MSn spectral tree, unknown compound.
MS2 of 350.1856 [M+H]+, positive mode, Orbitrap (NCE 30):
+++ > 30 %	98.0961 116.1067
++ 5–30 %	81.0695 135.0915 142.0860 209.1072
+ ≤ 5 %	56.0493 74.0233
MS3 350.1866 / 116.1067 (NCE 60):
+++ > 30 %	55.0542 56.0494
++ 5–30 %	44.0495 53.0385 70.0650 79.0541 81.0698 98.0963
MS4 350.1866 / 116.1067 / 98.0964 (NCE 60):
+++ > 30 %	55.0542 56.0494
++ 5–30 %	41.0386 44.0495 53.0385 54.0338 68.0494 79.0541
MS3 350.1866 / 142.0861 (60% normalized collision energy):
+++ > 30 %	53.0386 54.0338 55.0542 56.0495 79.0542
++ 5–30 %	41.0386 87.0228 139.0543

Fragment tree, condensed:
C21H24N3O2+, minus C15H10N2O gives C6H14NO+, minus H2O gives C6H12N+
C21H24N3O2+, minus C14H12N2 gives C7H12NO2+
1. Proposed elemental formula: C21H23N3O2
2. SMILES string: c1cccc2c(NC(=O)N3CC(O)CCC3C)c(-c3ccccc3)[nH]c12
